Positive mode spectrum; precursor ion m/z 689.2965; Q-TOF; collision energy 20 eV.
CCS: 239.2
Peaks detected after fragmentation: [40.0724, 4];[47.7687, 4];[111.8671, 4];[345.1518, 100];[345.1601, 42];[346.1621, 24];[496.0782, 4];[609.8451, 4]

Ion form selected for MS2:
[2M+H]+
What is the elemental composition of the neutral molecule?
C15H19F3N4O2
Identify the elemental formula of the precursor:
C30H39F6N8O4+
